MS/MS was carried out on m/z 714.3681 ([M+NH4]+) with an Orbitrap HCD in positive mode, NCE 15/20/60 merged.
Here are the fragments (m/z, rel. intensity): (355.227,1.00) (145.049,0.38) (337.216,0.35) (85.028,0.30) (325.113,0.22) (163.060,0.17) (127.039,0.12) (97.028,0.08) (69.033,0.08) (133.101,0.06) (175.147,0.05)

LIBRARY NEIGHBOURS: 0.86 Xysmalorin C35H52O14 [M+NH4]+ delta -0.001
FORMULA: C35H52O14
PRECURSOR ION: C35H56NO14+
CLASS: Lipids and lipid-like molecules > Steroids and steroid derivatives > Steroidal glycosides
GROUPS: lactone; alcohol; glycoside; steroid-type tetracycle
SMILES: CC12CCC(OC3OC(CO)C(O)C(OC4OC(CO)C(O)C(O)C4O)C3O)CC1=CCC1C2CCC2(C)C(=C3COC(=O)C3)CCC12O
